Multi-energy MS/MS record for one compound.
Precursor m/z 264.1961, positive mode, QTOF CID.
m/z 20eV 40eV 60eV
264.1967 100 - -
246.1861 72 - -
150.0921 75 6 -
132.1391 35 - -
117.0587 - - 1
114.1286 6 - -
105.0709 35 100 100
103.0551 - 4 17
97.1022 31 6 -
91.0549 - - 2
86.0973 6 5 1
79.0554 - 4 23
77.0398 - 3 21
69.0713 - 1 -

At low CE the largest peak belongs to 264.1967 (C16H26NO2+); by high CE, 105.0709 (C8H9+) is largest.
Adduct	[M+H]+
Fragments	246.1861 C16H24NO+, 150.0921 C9H12NO+, 132.1391 C7H18NO+, 105.0709 C8H9+, 103.0551 C8H7+, 97.1022 C7H13+, 79.0554 C6H7+, 77.0398 C6H5+
Formula	C16H25NO2
Smiles	Cc1ccccc1CC(=O)NC(CCO)C(C)(C)C
Name	N-(1-hydroxy-4,4-dimethylpentan-3-yl)-2-(2-methylphenyl)acetamide
